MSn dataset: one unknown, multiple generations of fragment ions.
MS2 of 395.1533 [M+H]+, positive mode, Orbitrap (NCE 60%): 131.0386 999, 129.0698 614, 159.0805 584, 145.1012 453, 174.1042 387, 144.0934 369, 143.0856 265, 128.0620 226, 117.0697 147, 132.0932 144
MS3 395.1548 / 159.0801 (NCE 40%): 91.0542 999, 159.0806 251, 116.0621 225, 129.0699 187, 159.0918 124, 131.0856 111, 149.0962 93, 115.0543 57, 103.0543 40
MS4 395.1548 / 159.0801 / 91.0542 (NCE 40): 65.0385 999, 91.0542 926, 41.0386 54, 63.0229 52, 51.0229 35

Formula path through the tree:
C21H23N4O2S+, minus C10H12N4OS gives C11H11O+, minus C4H4O gives C7H7+
{"formula": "C21H22N4O2S", "smiles": "Nn1c(COc2ccccc2)nnc1SCC(=O)c1ccc2c(c1)CCCC2", "name": "2-{[4-amino-5-(phenoxymethyl)-4H-1,2,4-triazol-3-yl]sulfanyl}-1-(5,6,7,8-tetrahydro-2-naphthalenyl)ethanone"}
